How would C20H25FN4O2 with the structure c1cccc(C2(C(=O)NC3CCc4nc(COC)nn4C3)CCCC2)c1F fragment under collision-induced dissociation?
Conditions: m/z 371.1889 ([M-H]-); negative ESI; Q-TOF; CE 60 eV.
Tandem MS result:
m/e: 130.066; 131.037; 132.045; 144.045; 157.053; 158.062; 166.067; 168.081; 184.076; 186.093
rel. int.: 24; 86; 156; 36; 74; 76; 51; 80; 22; 1000
assignment: -; -; C8H6NO-; C9H6NO-; -; C10H8NO-; C9H9FNO-; C12H10N-; C12H10NO-; C12H12NO-
CCS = 192.2
